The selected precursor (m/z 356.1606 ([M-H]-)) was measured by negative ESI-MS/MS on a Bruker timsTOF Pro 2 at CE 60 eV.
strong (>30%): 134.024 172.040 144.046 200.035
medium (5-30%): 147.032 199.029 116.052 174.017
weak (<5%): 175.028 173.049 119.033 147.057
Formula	C19H23N3O4
Groups	amide; secondary amine; benzene ring; piperidine; furan
Smiles	CN(C(=O)COc1cccc(NC(=O)c2ccco2)c1)C1CCNCC1
